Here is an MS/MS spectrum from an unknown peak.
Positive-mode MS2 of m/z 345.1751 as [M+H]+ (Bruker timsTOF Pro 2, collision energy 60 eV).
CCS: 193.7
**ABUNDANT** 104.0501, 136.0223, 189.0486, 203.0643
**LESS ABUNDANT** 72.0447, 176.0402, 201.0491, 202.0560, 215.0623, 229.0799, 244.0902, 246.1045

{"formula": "C18H24N4OS", "smiles": "CCN(CC)C(=O)N1CCC(c2nc(-c3ccncc3)cs2)CC1", "name": "N,N-diethyl-4-[4-(pyridin-4-yl)-1,3-thiazol-2-yl]piperidine-1-carboxamide"}
